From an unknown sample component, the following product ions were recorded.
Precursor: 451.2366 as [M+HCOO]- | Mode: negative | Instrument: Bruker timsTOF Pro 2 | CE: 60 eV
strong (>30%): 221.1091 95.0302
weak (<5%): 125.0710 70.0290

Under [M+HCOO]-, neutral M equals 451.2366 - 44.9982 = 406.2384 Da.
formula_candidates=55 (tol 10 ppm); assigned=C21H31FN4O3; error=+0.9 ppm; rdbe=8
Annotated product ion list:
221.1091 C12H14FN2O-, loss of C10H18N2O4
125.0710 C6H9N2O-, loss of C16H23FN2O4
95.0302 C6H4F-, loss of C16H28N4O5
70.0290 C3H4NO-, loss of C19H28FN3O4
Structural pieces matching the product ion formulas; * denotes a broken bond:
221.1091 *N1CCC(NC(=O)c2ccc(F)cc2)CC1
95.0302 *c1ccc(F)cc1
Identified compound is 4-(4-fluorobenzamido)-N-[2-methyl-2-(morpholin-4-yl)propyl]piperidine-1-carboxamide; C21H31FN4O3; CC(C)(CNC(=O)N1CCC(NC(=O)c2ccc(F)cc2)CC1)N1CCOCC1
